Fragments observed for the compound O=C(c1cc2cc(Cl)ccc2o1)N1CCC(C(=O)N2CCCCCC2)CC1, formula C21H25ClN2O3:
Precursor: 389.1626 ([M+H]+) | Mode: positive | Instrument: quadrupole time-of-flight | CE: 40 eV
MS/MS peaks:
94.0656	11	C6H8N+
100.1126	8	C6H14N+
126.0921	6	C7H12NO+
138.0558	4	C7H8NO2+
178.9900	100	C9H4ClO2+
237.1607	5
262.0637	19	C14H13ClNO2+
290.0583	10	C15H13ClNO3+
CCS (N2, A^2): 197.6
